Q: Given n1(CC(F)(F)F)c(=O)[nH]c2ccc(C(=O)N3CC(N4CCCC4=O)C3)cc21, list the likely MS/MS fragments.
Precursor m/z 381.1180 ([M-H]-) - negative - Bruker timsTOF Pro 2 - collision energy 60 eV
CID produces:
[84.0462,0.21], [116.0390,0.03], [125.0144,0.10], [127.0304,0.68], [139.0300,0.04], [146.0283,0.05], [155.0247,0.03], [172.0524,0.19], [174.0238,0.04], [181.0281,0.11], [182.0358,0.07], [194.0295,0.10], [202.0424,1.00], [210.0299,0.06], [230.0363,0.04], [250.0435,0.11], [283.1194,0.03], [313.1137,0.15]
CCS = 190.9
